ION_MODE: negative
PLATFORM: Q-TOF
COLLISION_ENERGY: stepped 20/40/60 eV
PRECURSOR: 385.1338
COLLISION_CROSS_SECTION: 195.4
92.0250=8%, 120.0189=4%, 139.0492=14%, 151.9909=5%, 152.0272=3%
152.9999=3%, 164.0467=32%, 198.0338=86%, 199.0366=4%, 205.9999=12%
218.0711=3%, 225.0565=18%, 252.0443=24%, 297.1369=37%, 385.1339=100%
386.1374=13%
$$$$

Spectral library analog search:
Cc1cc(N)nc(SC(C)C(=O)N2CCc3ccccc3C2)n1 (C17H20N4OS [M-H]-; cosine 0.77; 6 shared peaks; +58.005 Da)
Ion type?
[M-H]-
Which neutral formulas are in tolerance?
C19H22N4O3S (-0.5 ppm), C11H23FN6O6S (+7.0 ppm), C14H19F5N4O3 (+8.7 ppm), C15H25ClF6O2 (-9.5 ppm), C22H26O2S2 (+9.5 ppm); 125 CHNOPSFCl formulas within 10 ppm
MolecularFormula:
C19H22N4O3S
Molecular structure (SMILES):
CCOC(=O)c1cnc(SC(C)C(=O)N2CCc3ccccc3C2)nc1N
